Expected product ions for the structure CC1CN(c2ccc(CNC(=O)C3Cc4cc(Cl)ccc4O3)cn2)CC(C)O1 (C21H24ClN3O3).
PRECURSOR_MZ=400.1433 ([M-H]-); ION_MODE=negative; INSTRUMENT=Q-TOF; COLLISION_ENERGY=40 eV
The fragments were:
m [5-30%]: 181.005 [C9H6ClO2-] 150.994 [C8H4ClO-] 126.995 [C6H4ClO-] 400.146 [C21H23ClN3O3-]. s [>30%]: 153.013 [C8H6ClO-].
CCS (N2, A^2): 212.7
